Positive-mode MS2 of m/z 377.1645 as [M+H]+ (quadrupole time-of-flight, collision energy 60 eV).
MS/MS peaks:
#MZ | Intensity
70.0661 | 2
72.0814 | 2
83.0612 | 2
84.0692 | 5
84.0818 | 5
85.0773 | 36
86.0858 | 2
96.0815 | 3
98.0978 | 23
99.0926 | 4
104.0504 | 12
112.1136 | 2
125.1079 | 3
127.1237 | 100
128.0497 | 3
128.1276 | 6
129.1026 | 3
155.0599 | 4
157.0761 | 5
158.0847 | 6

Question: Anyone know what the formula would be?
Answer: C18H24N4O3S
Question: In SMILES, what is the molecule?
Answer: CCC(CO)N1CCN(S(=O)(=O)c2cnc(-c3ccccc3)nc2)CC1
